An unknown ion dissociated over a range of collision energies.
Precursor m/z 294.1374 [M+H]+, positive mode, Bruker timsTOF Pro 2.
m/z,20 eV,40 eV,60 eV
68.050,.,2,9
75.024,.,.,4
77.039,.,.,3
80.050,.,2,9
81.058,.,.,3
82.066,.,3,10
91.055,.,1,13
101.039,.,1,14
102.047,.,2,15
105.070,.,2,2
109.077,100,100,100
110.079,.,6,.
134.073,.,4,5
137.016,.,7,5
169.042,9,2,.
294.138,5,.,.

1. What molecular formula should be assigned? C15H20ClN3O
2. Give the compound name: [1-(4-chlorophenyl)-2-methoxyethyl][(1,4-dimethyl-1H-pyrazol-3-yl)methyl]amine
3. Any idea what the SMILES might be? COCC(NCc1nn(C)cc1C)c1ccc(Cl)cc1
